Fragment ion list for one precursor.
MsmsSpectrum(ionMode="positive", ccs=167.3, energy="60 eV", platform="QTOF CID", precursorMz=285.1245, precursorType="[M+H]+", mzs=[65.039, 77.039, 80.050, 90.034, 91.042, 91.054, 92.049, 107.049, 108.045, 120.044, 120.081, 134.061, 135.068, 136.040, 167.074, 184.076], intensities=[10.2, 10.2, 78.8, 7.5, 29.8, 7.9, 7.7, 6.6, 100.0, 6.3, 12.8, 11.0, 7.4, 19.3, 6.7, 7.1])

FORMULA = C16H16N2O3
GROUPS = amide; benzene ring; pyridine
SMILES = C1COc2cc(C)ccc2N1C(=O)c1c[nH]c(=O)cc1C
